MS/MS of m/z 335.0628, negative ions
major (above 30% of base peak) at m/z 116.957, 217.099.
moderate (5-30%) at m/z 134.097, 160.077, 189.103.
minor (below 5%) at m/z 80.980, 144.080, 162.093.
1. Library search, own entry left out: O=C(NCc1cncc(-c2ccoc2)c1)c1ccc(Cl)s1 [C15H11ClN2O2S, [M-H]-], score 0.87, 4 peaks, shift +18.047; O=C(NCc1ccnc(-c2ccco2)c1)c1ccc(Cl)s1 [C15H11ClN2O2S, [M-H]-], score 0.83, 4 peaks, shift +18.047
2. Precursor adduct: [M-H]-
3. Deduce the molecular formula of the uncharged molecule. C16H17ClN2O2S
4. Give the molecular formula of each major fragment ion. 217.099 C12H13N2O2-, 189.103 C11H13N2O-, 160.077 C10H10NO-, 134.097 C9H12N-, 116.957 C4H2ClS-
5. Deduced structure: Cc1cc(C)c(NC(=O)CNC(=O)c2cc(Cl)cs2)c(C)c1
6. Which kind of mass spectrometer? Bruker timsTOF Pro 2
7. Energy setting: 40 eV
8. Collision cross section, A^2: 182.1
